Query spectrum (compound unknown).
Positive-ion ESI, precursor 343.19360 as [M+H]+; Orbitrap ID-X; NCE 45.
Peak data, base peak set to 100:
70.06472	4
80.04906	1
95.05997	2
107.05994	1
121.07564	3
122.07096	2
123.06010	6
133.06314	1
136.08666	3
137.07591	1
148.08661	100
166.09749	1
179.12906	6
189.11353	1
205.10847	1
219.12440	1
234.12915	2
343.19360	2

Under [M+H]+, neutral M equals 343.19360 - 1.0073 = 342.1863 Da.
Formula: C19H23FN4O, +2.1 ppm, RDBE 10 (one of 21 candidates at 5 ppm).
Fragment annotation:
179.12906 C9H15N4+, loss of C10H9FO
148.08661 C8H10N3+, loss of C11H14FNO
136.08666 C7H10N3+, loss of C12H14FNO
123.06010 C8H8F+, loss of C11H16N4O
70.06472 C4H8N+, loss of C15H16FN3O
Suggested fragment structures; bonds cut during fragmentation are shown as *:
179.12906 *N(C)C1CN(c2ccc(C)nn2)C1
148.08661 *C1CN(c2ccc(C)nn2)C1
136.08666 *CN(C*)c1ccc(C)nn1
123.06010 *Cc1ccc(F)c(C)c1
The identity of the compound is Fc1ccc(CCC(=O)N(C)C2CN(c3ccc(C)nn3)C2)cc1C, formula C19H23FN4O.
